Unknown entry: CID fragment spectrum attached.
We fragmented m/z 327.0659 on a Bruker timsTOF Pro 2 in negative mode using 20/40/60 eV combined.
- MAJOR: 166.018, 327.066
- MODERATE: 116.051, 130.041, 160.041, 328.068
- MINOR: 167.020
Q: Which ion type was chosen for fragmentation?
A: [M-H]-
Q: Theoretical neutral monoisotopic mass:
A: 328.0727
Q: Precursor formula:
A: C16H12ClN4O2-
Q: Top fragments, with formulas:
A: 166.018 C7H5ClN3-; 160.041 C9H6NO2-; 116.051 C8H6N-
Q: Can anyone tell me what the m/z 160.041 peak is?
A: C9H6NO2-
Q: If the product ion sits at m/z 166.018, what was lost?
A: C9H7NO2
Q: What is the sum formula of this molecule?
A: C16H13ClN4O2
Q: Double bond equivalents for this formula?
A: 12
Q: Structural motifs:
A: amide; benzene ring; pyrazole; aryl chloride
Q: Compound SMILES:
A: O=C(CNC(=O)c1ccccc1)Nc1n[nH]c2c(Cl)cccc12
